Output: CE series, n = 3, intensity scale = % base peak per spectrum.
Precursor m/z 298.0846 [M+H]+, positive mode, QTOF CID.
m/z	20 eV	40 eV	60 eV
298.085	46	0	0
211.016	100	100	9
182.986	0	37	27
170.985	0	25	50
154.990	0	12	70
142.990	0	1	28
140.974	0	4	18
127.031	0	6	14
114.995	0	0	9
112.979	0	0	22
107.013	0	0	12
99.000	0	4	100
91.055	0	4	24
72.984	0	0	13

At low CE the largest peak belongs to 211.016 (C10H8ClO3+); by high CE, 99.000 (C5H4Cl+) is largest.
Q: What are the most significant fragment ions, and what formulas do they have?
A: 211.016 C10H8ClO3+, 182.986 C8H4ClO3+, 170.985 C7H4ClO3+, 154.990 C7H4ClO2+, 142.990 C6H4ClO2+, 140.974 C6H2ClO2+, 127.031 C7H8Cl+, 112.979 C5H2ClO+
Q: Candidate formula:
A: C14H16ClNO4
Q: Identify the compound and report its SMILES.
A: O=C(c1cc(Cl)c2c(c1)OCCCO2)N1CCC1CO
Q: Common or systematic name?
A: [1-(9-chloro-3,4-dihydro-2H-1,5-benzodioxepine-7-carbonyl)azetidin-2-yl]methanol
